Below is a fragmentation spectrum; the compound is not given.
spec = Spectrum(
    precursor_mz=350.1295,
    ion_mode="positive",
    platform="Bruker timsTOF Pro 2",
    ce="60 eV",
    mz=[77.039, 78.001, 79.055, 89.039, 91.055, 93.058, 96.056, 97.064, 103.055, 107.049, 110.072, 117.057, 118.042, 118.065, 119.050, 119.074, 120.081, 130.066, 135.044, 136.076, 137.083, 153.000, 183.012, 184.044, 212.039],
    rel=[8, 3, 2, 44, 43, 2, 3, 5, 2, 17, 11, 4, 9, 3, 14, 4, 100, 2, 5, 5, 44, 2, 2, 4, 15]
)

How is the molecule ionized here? [M+H]+
Determine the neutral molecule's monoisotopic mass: 349.1209
Looking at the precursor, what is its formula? C15H20N5O3S+
Fragmentation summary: 212.039 C9H10NO3S+, 137.083 C6H9N4+, 120.081 C8H10N+, 119.050 C8H7O+, 110.072 C5H8N3+, 91.055 C7H7+, 89.039 C7H5+, 77.039 C6H5+
Can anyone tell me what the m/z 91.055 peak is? C7H7+
Which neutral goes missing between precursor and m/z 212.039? C6H10N4
Signature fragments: 77.039 = phenyl
Formula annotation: C15H19N5O3S
Degree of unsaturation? 9
What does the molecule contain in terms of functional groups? amide, sulfonamide, benzene ring
Suggested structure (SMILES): CNS(=O)(=O)c1ccc(C)c(C(=O)N2CCn3c(C)nnc3C2)c1
